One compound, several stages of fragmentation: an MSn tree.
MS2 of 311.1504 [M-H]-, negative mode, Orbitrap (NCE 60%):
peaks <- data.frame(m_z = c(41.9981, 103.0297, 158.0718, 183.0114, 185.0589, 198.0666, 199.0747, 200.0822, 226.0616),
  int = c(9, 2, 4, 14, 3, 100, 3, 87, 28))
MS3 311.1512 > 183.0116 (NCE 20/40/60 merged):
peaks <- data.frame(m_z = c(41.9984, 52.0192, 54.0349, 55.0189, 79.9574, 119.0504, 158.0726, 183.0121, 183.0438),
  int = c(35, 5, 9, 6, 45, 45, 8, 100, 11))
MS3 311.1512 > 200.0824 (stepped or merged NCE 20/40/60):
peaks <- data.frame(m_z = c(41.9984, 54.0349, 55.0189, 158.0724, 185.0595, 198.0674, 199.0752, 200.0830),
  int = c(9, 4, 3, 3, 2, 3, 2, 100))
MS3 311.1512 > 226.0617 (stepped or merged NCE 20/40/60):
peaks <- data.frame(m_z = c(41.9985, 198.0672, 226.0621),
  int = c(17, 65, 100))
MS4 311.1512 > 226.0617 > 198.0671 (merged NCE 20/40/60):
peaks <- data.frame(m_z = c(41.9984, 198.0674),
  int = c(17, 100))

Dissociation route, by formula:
C17H19N4O2- -(C6H9NO)-> C11H10N3O-
C17H19N4O2- -(C5H11N)-> C12H8N3O2- -(CO)-> C11H8N3O-
{"formula": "C17H20N4O2", "smiles": "Cc1nc(-c2cccnc2)[nH]c(=O)c1CC(=O)NC(C)C1CC1"}
